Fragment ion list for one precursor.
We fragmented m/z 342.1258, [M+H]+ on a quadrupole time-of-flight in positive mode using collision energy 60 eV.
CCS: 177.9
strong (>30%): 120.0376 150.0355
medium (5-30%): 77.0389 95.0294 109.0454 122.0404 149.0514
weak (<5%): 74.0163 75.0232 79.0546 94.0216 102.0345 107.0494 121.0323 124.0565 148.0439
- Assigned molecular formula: C18H16FN3O3
- Report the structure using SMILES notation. Cc1nc(C(NC(=O)COc2ccccc2)c2ccccc2F)no1
